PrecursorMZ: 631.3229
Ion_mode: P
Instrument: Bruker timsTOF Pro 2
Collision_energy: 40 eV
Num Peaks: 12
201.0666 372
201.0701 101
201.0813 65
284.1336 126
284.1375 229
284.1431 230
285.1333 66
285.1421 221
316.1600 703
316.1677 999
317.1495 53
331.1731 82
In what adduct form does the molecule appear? [2M+H]+. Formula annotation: C17H21N3O3. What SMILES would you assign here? CCn1nc(C(=O)N2CCC(OC)CC2)c2ccccc2c1=O.
